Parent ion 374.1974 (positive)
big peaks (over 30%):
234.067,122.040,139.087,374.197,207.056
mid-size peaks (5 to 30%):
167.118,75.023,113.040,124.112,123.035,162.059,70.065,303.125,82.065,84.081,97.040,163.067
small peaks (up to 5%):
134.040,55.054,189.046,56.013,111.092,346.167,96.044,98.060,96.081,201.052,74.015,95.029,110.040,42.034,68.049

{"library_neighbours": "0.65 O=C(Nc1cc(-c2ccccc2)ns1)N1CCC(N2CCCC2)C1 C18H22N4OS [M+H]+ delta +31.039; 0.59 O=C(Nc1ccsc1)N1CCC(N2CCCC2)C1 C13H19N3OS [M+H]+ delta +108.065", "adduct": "[M+H]+", "formula": "C19H24FN5O2", "smiles": "NC(=O)C1CC(C(=O)N2CCC(N3CCCC3)C2)=NN1c1ccc(F)cc1", "instrument": "Orbitrap ID-X, MSn scans merged into one pseudo-MS2", "collision_energy": "merged NCE 20/30/40/45/60"}
